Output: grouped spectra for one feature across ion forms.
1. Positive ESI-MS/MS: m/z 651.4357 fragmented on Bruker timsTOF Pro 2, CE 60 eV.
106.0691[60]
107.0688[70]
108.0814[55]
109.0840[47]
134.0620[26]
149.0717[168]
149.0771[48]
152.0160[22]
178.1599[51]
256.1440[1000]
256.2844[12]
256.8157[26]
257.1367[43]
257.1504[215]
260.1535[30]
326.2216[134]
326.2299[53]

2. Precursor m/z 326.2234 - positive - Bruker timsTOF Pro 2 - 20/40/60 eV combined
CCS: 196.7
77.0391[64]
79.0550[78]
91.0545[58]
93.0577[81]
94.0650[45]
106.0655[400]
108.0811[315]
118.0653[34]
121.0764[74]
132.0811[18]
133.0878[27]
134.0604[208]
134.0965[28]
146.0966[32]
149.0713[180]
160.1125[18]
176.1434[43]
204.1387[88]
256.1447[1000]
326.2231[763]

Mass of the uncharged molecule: 325.2142 from 651.4357 as [2M+H]+; 325.2161 from 326.2234 as [M+H]+.
Formula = C20H27N3O
Fragments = from the [M+H]+ precursor, 256.1447 C15H18N3O+; 149.0713 C8H9N2O+; 134.0604 C8H8NO+; 108.0811 C7H10N+; 106.0655 C7H8N+
Smiles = Cc1cnccc1CNC(=O)c1cccc(NC(C)C(C)C)c1C
